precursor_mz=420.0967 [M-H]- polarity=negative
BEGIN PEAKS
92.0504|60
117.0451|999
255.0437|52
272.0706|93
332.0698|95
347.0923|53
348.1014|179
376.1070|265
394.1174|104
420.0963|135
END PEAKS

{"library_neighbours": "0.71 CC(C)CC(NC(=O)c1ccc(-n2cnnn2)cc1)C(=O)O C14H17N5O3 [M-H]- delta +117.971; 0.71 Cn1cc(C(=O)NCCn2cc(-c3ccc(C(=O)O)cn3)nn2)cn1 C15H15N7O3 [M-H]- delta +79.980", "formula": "C20H16ClN7O2", "neutral_losses": "CO2 (carbon dioxide) to 376.1070", "smiles": "CN(CC(=O)O)c1ncc(-c2nnnn2-c2ccccc2)c(-c2ccc(Cl)cc2)n1", "instrument": "Orbitrap ID-X", "collision_energy": "NCE 20"}
